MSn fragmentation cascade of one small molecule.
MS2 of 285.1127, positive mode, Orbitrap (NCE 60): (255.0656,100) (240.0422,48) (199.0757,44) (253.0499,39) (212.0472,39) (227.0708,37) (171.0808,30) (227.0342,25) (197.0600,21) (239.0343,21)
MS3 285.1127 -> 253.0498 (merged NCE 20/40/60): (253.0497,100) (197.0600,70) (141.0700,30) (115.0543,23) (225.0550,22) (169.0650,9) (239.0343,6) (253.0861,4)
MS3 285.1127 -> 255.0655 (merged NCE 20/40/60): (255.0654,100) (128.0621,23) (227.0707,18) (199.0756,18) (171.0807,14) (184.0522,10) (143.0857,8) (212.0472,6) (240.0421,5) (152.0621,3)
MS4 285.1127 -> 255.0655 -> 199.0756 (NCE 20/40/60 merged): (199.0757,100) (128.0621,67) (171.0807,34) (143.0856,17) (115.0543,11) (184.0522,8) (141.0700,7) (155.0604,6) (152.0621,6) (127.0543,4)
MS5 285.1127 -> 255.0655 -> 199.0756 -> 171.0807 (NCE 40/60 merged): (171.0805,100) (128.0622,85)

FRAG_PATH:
C17H17O4+ -(C2H8)-> C15H9O4+
C17H17O4+ -(C2H6)-> C15H11O4+ -(C2O2)-> C13H11O2+ -(CO)-> C12H11O+
adduct	[M+H]+
formula	C17H16O4
smiles	C=CC(C)(C)c1c2ccoc2c(OC)c2oc(=O)ccc12
name	Benahorin
